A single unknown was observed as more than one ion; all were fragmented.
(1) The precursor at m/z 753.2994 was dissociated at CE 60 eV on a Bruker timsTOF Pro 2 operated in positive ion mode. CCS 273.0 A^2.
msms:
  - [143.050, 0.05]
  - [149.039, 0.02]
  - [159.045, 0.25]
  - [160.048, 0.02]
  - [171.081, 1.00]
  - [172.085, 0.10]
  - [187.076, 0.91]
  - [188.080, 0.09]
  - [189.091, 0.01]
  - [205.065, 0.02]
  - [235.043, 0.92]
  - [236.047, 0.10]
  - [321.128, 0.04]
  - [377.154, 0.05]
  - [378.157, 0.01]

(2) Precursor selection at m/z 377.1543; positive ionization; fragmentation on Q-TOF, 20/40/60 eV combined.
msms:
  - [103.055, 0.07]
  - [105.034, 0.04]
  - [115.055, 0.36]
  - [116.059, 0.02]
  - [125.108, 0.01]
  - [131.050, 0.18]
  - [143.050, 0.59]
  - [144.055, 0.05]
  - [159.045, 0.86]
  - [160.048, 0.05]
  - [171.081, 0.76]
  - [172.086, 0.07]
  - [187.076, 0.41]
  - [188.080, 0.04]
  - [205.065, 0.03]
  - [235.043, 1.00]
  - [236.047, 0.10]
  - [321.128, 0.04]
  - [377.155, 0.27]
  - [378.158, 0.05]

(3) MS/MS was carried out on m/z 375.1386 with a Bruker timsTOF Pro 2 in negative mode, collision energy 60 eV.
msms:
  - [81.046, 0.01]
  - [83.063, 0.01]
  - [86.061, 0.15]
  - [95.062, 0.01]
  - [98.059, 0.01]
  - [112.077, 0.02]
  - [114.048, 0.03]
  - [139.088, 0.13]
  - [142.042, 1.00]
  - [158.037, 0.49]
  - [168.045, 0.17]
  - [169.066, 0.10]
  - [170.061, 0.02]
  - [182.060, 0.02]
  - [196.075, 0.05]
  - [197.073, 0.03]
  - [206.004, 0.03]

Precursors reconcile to 376.1461 from 753.2994 as [2M+H]+; 376.1470 from 377.1543 as [M+H]+; 376.1459 from 375.1386 as [M-H]-.
- Which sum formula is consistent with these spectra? C19H24N2O4S
- Which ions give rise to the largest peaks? from the [M+H]+ precursor, 321.128 C16H21N2O3S+; 235.043 C12H11O3S+; 171.081 C12H11O+; 143.050 C10H7O+; 115.055 C9H7+
- Suggested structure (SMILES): C(C)C(=O)N1CCC(NS(=O)(=O)c2ccc(OCC)c3ccccc23)C1
